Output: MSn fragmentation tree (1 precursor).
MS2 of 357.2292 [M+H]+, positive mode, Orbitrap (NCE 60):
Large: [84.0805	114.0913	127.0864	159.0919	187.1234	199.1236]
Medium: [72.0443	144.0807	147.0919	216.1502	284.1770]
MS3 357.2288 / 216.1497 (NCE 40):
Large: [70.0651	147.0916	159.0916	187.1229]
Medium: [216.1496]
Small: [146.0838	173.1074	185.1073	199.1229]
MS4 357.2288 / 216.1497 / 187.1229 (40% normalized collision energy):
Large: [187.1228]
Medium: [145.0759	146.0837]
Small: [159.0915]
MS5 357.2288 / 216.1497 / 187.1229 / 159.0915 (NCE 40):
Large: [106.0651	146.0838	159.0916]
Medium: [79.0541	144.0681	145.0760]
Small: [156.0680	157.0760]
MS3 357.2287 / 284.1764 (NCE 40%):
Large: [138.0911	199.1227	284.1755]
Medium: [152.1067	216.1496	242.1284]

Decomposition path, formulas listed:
C20H29N4O2+, minus C7H11NO2 gives C13H18N3+, minus CH3N gives C12H15N2+, minus C2H4 gives C10H11N2+
C20H29N4O2+, minus C3H7NO gives C17H22N3O+
Anyone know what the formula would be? C20H28N4O2
Structure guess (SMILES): CCNC(=O)CCCC(=O)N1CCCC(c2nc3ccc(C)cc3[nH]2)C1
